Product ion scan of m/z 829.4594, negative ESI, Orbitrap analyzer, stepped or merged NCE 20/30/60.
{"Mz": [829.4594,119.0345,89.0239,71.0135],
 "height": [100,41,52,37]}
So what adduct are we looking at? [M+HCOO]-. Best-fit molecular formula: C41H68O14. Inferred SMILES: CC(C)(O)C1CCC(C)(C2C(O)CC3(C)C4CC(OC5OC(CO)C(O)C(O)C5O)C5C(C)(C)C(OC6OCC(O)C(O)C6O)CCC56CC46CCC23C)O1. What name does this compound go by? Astragaloside IV.
